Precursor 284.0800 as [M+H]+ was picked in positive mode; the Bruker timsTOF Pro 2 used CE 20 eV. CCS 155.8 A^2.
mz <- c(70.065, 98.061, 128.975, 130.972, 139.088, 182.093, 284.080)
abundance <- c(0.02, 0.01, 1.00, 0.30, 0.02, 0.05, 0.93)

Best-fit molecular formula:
C12H14ClN3O3
Fragment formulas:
182.093 C8H12N3O2+; 128.975 C5H2ClO2+
Report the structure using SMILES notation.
CN1C(=O)NC2CN(C(=O)c3ccoc3Cl)CCC21
